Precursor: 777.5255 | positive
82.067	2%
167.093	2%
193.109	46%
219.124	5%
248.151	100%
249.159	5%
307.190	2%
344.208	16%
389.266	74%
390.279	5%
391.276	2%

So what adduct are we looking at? [2M+H]+
Which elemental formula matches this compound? C20H32N6O2
Which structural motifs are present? amide, tertiary amine, piperazine
Best-matching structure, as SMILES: CN(C)C(=O)c1ccc(N2CCN(CC(=O)N(C)C3CCCCC3)CC2)nn1
Which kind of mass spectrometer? Bruker timsTOF Pro 2
Energy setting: 60 eV
Collision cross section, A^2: 277.4
